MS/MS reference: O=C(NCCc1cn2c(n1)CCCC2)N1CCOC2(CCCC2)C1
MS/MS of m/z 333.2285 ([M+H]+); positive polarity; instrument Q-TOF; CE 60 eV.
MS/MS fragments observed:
70.029 | 0.02
79.054 | 0.03
81.070 | 0.07
94.053 | 0.02
95.060 | 0.03
107.061 | 0.28
108.068 | 0.16
121.076 | 0.03
135.092 | 0.03
136.100 | 0.50
149.108 | 1.00
192.114 | 0.48
CCS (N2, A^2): 186.1
